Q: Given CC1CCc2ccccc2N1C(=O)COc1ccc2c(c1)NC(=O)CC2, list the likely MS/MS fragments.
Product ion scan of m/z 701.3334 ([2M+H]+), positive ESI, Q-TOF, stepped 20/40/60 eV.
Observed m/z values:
strong (>30%): 351.1705 [C21H23N2O3+]
medium (5-30%): 160.1119 [C11H14N+] 176.0711 [C10H10NO2+] 188.1086 [C12H14NO+]
weak (<5%): 132.0805 [C9H10N+] 146.0961 [C10H12N+] 147.1036 148.1111 [C10H14N+] 160.0769 [C10H10NO+] 204.0654 [C11H10NO3+]
Ion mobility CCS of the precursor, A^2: 261.0
